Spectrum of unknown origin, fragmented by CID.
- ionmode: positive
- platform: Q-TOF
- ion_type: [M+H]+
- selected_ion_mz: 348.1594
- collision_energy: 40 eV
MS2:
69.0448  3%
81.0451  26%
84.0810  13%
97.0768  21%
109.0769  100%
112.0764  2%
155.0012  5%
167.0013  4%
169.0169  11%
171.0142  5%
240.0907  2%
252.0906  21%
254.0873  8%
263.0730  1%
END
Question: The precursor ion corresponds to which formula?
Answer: C17H23ClN5O+
Question: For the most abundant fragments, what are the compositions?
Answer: 109.0769 C6H9N2+; 97.0768 C5H9N2+; 81.0451 C4H5N2+
Question: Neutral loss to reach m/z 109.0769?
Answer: C11H14ClN3O
Question: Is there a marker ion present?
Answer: 84.0810 = tetrahydropyridinium (piperidine type)
Question: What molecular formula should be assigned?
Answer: C17H22ClN5O
Question: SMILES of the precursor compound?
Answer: CCn1cc(CNc2ncc(C(=O)N3CCCCC3)cc2Cl)cn1
